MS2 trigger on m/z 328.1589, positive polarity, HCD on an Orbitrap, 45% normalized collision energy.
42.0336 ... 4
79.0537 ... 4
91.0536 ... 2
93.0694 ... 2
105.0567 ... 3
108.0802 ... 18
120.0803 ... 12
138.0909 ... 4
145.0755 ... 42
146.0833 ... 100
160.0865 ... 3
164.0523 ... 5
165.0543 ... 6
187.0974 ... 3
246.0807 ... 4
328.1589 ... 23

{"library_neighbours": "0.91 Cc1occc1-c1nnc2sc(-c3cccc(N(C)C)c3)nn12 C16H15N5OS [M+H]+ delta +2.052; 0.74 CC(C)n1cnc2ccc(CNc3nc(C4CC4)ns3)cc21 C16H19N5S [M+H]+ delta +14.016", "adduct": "[M+H]+", "formula": "C17H21N5S", "smiles": "CN(C)c1cccc(-c2nn3c(C4CCCCC4)nnc3s2)c1"}
